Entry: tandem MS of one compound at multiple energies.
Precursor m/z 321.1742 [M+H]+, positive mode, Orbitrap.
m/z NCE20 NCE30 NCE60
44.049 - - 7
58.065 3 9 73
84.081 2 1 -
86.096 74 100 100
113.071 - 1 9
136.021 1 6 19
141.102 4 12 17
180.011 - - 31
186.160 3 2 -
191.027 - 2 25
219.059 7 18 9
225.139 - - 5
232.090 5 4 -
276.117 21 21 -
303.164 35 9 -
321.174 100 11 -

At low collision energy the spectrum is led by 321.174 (C16H25N4OS+); at high energy, 86.096 (C5H12N+) takes over.
fragments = 303.164 C16H23N4S+; 276.117 C14H18N3OS+; 219.059 C11H11N2OS+; 191.027 C9H7N2OS+; 141.102 C7H13N2O+; 136.021 C7H6NS+; 86.096 C5H12N+; 58.065 C3H8N+
formula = C16H24N4OS
name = N-(3-{[3-(dimethylamino)propyl]amino}propyl)-1,3-benzothiazole-2-carboxamide
smiles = CN(C)CCCNCCCNC(=O)c1nc2ccccc2s1
